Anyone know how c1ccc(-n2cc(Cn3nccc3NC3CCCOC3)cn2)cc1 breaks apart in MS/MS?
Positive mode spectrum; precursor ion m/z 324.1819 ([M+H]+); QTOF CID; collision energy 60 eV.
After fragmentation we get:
intense: m/z 77.039 [C6H5+] 103.055 104.051 117.058 128.050 [C9H6N+] 130.066 142.053 [C9H6N2+] 157.076 [C10H9N2+]
moderate: m/z 101.039 118.053 [C7H6N2+] 140.050 [C10H6N+] 155.061 [C10H7N2+] 156.068 [C10H8N2+]
faint: m/z 89.039 90.047 102.034 116.050 119.061 [C7H7N2+]
Ion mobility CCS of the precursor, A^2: 180.8
